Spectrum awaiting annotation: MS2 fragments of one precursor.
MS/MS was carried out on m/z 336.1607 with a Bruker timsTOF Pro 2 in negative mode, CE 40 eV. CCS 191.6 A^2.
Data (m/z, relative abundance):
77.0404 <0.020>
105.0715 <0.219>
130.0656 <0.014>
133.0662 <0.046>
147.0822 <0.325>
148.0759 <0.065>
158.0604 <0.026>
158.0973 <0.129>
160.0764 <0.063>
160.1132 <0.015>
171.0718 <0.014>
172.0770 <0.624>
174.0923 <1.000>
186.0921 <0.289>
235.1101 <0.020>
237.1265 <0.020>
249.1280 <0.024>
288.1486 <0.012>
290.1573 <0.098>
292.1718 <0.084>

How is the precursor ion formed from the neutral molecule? [M-H]-. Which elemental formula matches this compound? C21H23NO3. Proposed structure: Cc1ccc(C(=O)N2CCC(c3ccccc3C(=O)O)CC2)cc1C.
